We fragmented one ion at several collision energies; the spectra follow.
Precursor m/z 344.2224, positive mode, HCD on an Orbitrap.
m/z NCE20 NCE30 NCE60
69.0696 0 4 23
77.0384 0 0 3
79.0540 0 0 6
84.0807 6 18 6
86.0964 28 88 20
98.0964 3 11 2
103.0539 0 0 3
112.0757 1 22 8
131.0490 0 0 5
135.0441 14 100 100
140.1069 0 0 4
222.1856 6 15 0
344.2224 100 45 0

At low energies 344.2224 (C21H30NO3+) dominates the spectrum; 135.0441 (C8H7O2+) does so at high energies.
By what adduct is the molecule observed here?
[M+H]+
Q: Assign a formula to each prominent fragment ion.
222.1856 C14H24NO+; 135.0441 C8H7O2+; 112.0757 C6H10NO+; 98.0964 C6H12N+; 86.0964 C5H12N+; 84.0807 C5H10N+; 69.0696 C5H9+
Based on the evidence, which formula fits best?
C21H29NO3
To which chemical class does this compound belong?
Benzodioxoles
Resolved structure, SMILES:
O=C(CCCCCCC=Cc1ccc2c(c1)OCO2)N1CCCCC1
Known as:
Piperoleine B
